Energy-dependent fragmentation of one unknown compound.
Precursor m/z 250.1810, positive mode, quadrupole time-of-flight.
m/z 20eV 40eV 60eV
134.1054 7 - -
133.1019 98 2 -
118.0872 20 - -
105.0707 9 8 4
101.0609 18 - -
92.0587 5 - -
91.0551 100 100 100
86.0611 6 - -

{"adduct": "[M+H]+", "fragments": "133.1019 C10H13+, 118.0872 C5H12NO2+, 101.0609 C5H9O2+, 91.0551 C7H7+", "formula": "C15H23NO2", "smiles": "COC(C)CC(=O)NC(c1ccccc1)C(C)C"}
